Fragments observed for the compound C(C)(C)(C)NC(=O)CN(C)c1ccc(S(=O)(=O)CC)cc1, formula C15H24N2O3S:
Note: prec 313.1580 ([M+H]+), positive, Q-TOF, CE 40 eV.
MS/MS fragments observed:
small, ≤ 5 %: 186.041
medium, 5–30 %: 214.072
large, > 30 %: 119.073 [C8H9N+] 184.043 [C8H10NO2S+] 212.075 [C10H14NO2S+]
